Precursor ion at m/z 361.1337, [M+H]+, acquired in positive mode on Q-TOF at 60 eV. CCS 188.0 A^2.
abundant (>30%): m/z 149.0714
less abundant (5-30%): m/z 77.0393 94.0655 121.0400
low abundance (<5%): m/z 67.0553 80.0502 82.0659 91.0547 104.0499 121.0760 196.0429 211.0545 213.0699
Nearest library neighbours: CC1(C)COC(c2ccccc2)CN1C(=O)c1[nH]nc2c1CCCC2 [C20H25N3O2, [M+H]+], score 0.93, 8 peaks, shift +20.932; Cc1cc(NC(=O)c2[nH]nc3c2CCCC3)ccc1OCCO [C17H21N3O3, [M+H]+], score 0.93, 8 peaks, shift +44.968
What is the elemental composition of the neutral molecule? C17H20N4O3S
Annotate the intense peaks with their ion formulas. 149.0714 C8H9N2O+, 121.0400 C6H5N2O+, 94.0655 C6H8N+
Compound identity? 2-[1-(4,5,6,7-tetrahydro-1H-indazole-3-carbonyl)piperidin-4-yl]-1,3-thiazole-5-carboxylic acid
Annotated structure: O=C(O)c1cnc(C2CCN(C(=O)c3n[nH]c4c3CCCC4)CC2)s1
